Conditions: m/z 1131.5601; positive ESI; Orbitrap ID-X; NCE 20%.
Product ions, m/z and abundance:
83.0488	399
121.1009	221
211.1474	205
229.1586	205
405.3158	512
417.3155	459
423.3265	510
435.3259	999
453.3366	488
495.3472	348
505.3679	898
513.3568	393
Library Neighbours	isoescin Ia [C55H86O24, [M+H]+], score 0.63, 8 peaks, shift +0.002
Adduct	[M+H]+
Formula	C55H86O24
Np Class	Terpenoids; Triterpenoids
Smiles	CC12CCC3C(C)(CO)C(OC4OC(C(=O)O)C(OC5OC(CO)C(O)C(O)C5O)C(O)C4OC4OC(CO)C(O)C(O)C4O)CCC3(C)C1CC=C1C3CC(C)(C)C(OC(=O)C(C)=CC)C(OC(C)=O)C3(CO)C(O)CC12C
Name	beta-Escin
